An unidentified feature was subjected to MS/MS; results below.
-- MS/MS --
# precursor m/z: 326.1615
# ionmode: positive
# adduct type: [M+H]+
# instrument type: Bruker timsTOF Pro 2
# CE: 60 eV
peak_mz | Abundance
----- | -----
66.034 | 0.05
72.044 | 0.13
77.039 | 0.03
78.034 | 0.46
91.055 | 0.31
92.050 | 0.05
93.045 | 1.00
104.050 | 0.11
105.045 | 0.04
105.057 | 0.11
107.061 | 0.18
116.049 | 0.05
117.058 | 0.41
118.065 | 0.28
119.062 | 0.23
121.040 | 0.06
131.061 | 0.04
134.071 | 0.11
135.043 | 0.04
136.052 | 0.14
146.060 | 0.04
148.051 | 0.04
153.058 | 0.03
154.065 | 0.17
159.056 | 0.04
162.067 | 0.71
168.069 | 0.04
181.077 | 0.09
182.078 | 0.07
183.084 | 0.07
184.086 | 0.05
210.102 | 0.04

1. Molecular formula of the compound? C17H19N5O2
2. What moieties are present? amide; aniline nitrogen; benzene ring; pyridine
3. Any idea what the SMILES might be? CN(C)C(=O)c1cccc(NCCn2nc3ccccn3c2=O)c1
4. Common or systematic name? N,N-dimethyl-3-[(2-{3-oxo-2H,3H-[1,2,4]triazolo[4,3-a]pyridin-2-yl}ethyl)amino]benzamide
